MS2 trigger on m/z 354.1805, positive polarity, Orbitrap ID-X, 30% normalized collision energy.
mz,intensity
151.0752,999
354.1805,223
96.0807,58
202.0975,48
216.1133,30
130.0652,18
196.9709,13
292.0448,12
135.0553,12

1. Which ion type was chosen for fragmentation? [M+H]+
2. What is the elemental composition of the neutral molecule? C20H23N3O3
3. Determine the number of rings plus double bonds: 11
4. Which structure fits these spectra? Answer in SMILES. COc1cc(CN2CCN(c3nc4ccccc4o3)CC2)cc(OC)c1
5. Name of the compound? 2-{4-[(3,5-dimethoxyphenyl)methyl]piperazin-1-yl}-1,3-benzoxazole
